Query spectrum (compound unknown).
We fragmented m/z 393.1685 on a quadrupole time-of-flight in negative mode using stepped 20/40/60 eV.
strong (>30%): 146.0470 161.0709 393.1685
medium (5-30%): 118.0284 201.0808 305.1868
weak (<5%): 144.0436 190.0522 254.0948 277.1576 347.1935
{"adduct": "[M-H]-", "formula": "C20H22N6O3", "smiles": "c1(-c2cnc(NCC)cn2)noc(C2CC(=O)N(c3ccccc3OCC)C2)n1"}
